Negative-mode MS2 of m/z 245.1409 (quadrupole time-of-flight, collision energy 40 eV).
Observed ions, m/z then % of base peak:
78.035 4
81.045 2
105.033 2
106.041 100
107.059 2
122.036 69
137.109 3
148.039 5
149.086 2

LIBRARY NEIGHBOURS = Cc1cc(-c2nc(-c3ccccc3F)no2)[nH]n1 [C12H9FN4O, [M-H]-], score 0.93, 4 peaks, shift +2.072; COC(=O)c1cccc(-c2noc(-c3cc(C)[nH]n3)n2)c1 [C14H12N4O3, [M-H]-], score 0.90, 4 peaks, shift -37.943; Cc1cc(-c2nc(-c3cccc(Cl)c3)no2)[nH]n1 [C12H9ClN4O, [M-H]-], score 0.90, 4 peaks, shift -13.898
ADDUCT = [M-H]-
CANDIDATE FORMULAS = C13H18N4O (+0.5 ppm), C13H26S2 (+2.4 ppm), C10H19FN4O2 (-4.2 ppm), C12H22O5 (+5.9 ppm), C12H23ClN2O (-7.0 ppm); 7 CHNOPSFCl formulas within 10 ppm
FORMULA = C13H18N4O
FRAGMENTS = 148.039 C6H4N4O-
SMILES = C1(CC)(c2noc(-c3cc(C)[nH]n3)n2)CCCC1
